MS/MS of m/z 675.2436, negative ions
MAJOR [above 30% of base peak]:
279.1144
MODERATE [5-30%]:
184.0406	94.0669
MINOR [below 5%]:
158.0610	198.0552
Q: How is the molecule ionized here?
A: [2M-H]-
Q: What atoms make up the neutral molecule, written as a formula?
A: C19H18N2O4
Q: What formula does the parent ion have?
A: C38H35N4O8-
Q: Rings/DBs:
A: 12
Q: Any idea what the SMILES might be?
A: c1cc(NC(=O)c2cc(C)[nH]c2C)c2ccccc2c1OCC(=O)O
Q: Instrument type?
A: Bruker timsTOF Pro 2
Q: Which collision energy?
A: 60 eV
Q: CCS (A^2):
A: 241.5
